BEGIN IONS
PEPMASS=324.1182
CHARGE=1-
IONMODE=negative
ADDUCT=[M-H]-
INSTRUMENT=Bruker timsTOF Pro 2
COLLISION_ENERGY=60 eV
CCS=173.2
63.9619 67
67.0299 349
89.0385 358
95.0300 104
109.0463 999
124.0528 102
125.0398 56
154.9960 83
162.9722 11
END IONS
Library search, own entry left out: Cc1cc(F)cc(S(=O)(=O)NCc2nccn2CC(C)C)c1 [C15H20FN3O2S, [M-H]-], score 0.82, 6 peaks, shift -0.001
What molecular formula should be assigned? C15H20FN3O2S
PRECURSOR_FORMULA: C15H19FN3O2S-
Structure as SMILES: Cc1c(F)cccc1S(=O)(=O)NCc1nccn1CC(C)C
